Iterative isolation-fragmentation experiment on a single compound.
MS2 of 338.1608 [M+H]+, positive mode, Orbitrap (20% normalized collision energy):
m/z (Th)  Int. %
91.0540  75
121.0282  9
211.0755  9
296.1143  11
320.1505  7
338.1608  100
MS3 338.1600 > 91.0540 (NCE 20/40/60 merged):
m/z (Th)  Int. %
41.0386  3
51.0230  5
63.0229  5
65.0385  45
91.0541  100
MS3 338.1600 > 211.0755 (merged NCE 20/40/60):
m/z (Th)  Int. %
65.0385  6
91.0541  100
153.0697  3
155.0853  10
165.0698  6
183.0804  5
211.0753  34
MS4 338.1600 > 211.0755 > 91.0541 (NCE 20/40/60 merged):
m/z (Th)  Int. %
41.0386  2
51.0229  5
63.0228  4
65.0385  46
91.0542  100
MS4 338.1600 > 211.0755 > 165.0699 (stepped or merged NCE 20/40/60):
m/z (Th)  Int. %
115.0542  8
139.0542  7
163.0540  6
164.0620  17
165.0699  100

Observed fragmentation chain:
C18H20N5O2+ -(C11H13N5O2)-> C7H7+
C18H20N5O2+ -(C4H9N5)-> C14H11O2+ -(C7H4O2)-> C7H7+
C18H20N5O2+ -(C4H9N5)-> C14H11O2+ -(CH2O2)-> C13H9+
Predicted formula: C18H19N5O2. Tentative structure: CCCn1nnc(NC(=O)c2cccc(OCc3ccccc3)c2)n1.
